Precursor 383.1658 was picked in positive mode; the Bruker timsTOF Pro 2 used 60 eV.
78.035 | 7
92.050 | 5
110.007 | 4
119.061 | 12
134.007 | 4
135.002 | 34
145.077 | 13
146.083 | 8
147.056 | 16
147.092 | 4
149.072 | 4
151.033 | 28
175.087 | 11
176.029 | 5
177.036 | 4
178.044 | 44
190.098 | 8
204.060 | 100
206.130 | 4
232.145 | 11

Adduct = [M+H]+
Neutral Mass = 382.1576
Candidate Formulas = C19H22N6OS (+2.5 ppm), C15H30N2O5S2 (-2.9 ppm), C15H27FN2O6S (+3.0 ppm), C12H24F5N4O2P (+7.4 ppm); 97 CHNOPSFCl formulas within 10 ppm
Formula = C19H22N6OS
Precursor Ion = C19H23N6OS+
Smiles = CCCNC(=O)c1ccc(N2CCN(c3ncnc4sccc34)CC2)nc1
